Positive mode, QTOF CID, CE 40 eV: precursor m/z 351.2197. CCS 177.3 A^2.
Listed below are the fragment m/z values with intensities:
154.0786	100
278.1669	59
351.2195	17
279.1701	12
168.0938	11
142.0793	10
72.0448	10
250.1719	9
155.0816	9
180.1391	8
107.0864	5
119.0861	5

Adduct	[M+H]+
Formula	C18H27FN4O2
Name	(2R,5S)-5-[1-(6-ethyl-5-fluoropyrimidin-4-yl)piperidin-4-yl]-N,N-dimethyloxolane-2-carboxamide
Smiles	CCc1ncnc(N2CCC(C3CCC(C(=O)N(C)C)O3)CC2)c1F
